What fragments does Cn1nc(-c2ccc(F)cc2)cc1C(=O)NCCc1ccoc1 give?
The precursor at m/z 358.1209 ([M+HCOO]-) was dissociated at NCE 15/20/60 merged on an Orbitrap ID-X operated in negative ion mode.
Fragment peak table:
High [above 30% of base peak] at m/z 44.9979, 54.0344 [C3H4N-], 312.1158 [C17H15FN3O2-].
Mid [5-30%] at m/z 120.0250, 175.0677 [C10H8FN2-].
